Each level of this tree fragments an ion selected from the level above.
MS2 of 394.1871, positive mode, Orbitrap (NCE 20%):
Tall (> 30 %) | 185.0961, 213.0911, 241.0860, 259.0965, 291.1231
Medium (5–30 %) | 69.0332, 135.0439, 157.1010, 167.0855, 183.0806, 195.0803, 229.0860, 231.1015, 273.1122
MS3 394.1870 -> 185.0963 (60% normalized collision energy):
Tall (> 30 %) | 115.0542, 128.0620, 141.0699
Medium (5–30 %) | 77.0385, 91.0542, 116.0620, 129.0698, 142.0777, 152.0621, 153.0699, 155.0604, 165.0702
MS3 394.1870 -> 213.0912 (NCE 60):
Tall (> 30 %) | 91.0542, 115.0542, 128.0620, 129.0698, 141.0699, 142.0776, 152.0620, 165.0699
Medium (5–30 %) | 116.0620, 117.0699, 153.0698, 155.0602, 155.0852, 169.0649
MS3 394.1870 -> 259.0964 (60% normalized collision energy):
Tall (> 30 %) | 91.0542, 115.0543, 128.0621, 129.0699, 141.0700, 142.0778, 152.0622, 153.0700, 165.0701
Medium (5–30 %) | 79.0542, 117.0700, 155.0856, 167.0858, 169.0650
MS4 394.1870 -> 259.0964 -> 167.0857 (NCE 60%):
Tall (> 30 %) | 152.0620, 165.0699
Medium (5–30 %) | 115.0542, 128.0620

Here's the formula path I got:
C20H28NO7+ -(C7H15NO6)-> C13H13O+
C20H28NO7+ -(C6H15NO5)-> C14H13O2+
C20H28NO7+ -(C5H13NO3)-> C15H15O4+
Q: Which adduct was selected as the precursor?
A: [M+NH4]+
Q: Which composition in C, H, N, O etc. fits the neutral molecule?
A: C20H24O7
Q: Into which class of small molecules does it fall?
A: Terpene lactones
Q: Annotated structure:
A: C=C(C)C(=O)OC1C(C=O)=CCCC(CO)=CC2OC(=O)C(=C)C2C1OC
